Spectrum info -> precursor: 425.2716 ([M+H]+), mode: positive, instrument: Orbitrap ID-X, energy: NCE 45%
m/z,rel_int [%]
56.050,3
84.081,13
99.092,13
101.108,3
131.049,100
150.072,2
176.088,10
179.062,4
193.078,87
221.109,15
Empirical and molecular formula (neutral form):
C25H33FN4O
Which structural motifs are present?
amide, secondary amine, tertiary amine, aniline nitrogen, benzene ring, piperidine, piperazine
Please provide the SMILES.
CC1CN(Cc2ccc(CC(=O)N3CCC(Nc4cccc(F)c4)CC3)cc2)CCN1
What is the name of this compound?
Camicinal
